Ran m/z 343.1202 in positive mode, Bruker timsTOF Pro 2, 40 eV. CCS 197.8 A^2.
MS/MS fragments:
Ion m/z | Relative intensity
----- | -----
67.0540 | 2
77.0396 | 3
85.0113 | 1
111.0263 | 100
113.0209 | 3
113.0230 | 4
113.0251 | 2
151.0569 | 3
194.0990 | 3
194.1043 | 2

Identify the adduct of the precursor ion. [M+Na]+
What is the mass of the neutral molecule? 320.1307
If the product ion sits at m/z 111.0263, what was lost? C9H13N4NaO2
Determine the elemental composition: C15H20N4O2S
Rings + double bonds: 8
Putative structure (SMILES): N1(Cc2ccc(C)s2)CCC(n2cc(C(=O)OC)nn2)CC1
Annotated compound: methyl 1-{1-[(5-methylthiophen-2-yl)methyl]piperidin-4-yl}-1H-1,2,3-triazole-4-carboxylate
